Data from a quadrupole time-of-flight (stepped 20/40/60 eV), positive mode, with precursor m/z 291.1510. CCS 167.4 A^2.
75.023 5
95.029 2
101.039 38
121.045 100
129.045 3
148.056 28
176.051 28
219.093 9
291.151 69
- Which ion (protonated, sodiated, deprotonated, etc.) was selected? [M+H]+
- Candidate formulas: C17H23O2P (+0.5 ppm), C16H19FN2O2 (+2.3 ppm), C13H23ClF4 (+4.4 ppm), C11H20ClFN6 (+5.2 ppm), C16H22N2OS (-5.4 ppm); 19 CHNOPSFCl formulas within 10 ppm
- What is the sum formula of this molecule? C16H19FN2O2
- 2D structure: CC1(C)COCCN1Cc1coc(-c2cccc(F)c2)n1
